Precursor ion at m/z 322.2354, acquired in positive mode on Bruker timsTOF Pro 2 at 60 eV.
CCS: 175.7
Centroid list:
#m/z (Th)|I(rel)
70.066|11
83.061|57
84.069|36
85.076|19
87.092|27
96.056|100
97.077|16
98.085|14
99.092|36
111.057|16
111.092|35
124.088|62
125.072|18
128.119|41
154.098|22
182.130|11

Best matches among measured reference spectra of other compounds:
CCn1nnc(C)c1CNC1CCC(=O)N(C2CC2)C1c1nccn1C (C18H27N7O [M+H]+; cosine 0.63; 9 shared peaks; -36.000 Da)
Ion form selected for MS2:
[M+H]+
Provide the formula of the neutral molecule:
C15H27N7O
Major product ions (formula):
128.119 C6H14N3+; 124.088 C6H10N3+; 96.056 C4H6N3+; 84.069 C4H8N2+; 83.061 C4H7N2+
Unsaturation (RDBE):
6
Structure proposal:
CCn1nc(C)c(CNC(=O)N2CCC(N3CCNCC3)C2)n1
